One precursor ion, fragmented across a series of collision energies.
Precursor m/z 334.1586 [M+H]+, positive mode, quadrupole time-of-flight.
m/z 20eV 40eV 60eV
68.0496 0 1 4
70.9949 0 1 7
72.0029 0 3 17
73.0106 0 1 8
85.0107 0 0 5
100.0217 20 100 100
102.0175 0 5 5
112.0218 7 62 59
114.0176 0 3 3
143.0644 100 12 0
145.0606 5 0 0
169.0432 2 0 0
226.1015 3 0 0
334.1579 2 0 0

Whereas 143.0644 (C6H11N2S+) is the most intense fragment under gentle conditions, 100.0217 (C4H6NS+) prevails under harsh ones.
Major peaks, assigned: 143.0644 C6H11N2S+, 112.0218 C5H6NS+, 100.0217 C4H6NS+
Which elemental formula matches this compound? C17H23N3O2S
Inferred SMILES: Cc1csc(CN(C)C(=O)NCC(C)Oc2ccccc2C)n1
So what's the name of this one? 3-methyl-3-[(4-methyl-1,3-thiazol-2-yl)methyl]-1-[2-(2-methylphenoxy)propyl]urea
